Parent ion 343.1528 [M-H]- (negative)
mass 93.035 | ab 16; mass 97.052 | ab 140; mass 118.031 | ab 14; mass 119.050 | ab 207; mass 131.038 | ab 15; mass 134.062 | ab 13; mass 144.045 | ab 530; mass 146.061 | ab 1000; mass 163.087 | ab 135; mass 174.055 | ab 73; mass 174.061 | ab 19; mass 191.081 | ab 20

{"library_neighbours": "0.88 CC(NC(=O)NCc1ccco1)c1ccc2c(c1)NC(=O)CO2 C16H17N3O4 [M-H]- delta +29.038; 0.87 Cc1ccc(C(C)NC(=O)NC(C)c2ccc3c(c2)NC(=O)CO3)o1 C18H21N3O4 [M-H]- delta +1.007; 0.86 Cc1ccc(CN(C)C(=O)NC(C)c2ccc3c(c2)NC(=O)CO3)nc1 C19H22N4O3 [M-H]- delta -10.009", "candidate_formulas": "C13H29FN2O3S2 (-0.8 ppm), C16H20N6O3 (+1.1 ppm), C16H28N2O2S2 (+2.5 ppm), C11H26F2N6S2 (-8.0 ppm); 58 CHNOPSFCl formulas within 10 ppm", "formula": "C16H20N6O3", "fragments": "163.087 C9H11N2O-, 146.061 C9H8NO-, 144.045 C9H6NO-, 119.050 C8H7O-, 97.052 C3H5N4-", "rdbe": "10", "smiles": "CCn1cnnc1CNC(=O)NC(C)c1ccc2c(c1)NC(=O)CO2", "instrument": "Bruker timsTOF Pro 2", "collision_energy": "60 eV", "ccs": "177.1"}
